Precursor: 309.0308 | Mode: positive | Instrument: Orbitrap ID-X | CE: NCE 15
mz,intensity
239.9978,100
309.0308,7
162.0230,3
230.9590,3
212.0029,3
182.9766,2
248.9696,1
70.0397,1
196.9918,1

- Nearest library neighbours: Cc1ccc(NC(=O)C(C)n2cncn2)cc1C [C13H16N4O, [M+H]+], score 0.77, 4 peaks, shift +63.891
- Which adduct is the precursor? [M+H]+
- Neutral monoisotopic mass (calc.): 308.0232
- Provide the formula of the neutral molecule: C13H10Cl2N4O
- For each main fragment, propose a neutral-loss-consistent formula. 239.9978 C11H8Cl2NO+; 212.0029 C10H8Cl2N+; 162.0230 C10H7Cl+
- Elucidated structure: N(Cc1ccc(-c2cc(Cl)ccc2Cl)o1)n1cnnc1
